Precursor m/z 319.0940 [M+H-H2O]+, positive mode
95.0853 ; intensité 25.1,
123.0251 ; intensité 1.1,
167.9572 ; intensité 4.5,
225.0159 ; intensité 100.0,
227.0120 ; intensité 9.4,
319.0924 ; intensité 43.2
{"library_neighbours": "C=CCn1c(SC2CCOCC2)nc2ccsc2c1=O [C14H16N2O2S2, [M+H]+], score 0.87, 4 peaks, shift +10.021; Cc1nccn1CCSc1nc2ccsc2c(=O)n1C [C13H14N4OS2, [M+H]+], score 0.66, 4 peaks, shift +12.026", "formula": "C16H20N2O2S2", "smiles": "c1(SCC2(O)CCCCC2)nc2sccc2c(=O)n1CC=C", "instrument": "Bruker timsTOF Pro 2", "collision_energy": "20 eV", "ccs": "170.5"}
